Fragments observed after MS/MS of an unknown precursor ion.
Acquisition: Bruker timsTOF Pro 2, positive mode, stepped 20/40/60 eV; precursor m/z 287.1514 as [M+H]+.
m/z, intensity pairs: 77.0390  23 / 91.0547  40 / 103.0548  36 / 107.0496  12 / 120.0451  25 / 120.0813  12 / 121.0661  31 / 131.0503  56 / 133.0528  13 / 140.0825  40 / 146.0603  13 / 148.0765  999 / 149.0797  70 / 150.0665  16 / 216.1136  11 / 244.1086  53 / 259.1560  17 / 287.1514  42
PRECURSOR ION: C15H19N4O2+
FORMULA: C15H18N4O2
SMILES: CN(C(=O)C1NCCOc2ccccc21)c1cnn(C)c1
